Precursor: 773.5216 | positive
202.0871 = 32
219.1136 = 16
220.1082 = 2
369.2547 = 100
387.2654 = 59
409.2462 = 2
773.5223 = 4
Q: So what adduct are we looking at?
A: [2M+H]+
Q: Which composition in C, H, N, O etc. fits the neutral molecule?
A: C23H34N2O3
Q: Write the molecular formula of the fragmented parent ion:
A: C46H69N4O6+
Q: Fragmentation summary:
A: 387.2654 C23H35N2O3+, 369.2547 C23H33N2O2+, 202.0871 C12H12NO2+
Q: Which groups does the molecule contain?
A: amide, lactam, alcohol, benzene ring
Q: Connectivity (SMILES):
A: CC(C)(C)C1CCC(O)(CNC(=O)c2cccc(CN3CCCC3=O)c2)CC1
Q: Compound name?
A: N-[(4-tert-butyl-1-hydroxycyclohexyl)methyl]-3-[(2-oxopyrrolidin-1-yl)methyl]benzamide
Q: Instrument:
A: Bruker timsTOF Pro 2
Q: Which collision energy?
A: stepped 20/40/60 eV
Q: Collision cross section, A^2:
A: 278.0
